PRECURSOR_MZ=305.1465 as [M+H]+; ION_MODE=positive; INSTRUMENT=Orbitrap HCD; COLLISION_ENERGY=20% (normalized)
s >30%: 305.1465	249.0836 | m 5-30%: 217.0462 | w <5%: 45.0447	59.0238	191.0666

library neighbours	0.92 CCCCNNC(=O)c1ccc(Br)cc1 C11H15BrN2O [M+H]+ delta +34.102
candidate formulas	C12H24N4OS2 (+0.2 ppm), C12H16N8O2 (-1.3 ppm), C17H18F2N2O (+1.7 ppm), C15H23F2O2P (-3.8 ppm); 13 CHNOPSFCl formulas within 5 ppm
formula	C17H18F2N2O
fragments	249.0836 C13H11F2N2O+; 217.0462 C13H7F2O+; 45.0447 CH5N2+
neutral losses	C4H8 (butene) to 249.0836
smiles	Fc1cccc(-c2ccc(C(=O)NNCCCC)cc2)c1F
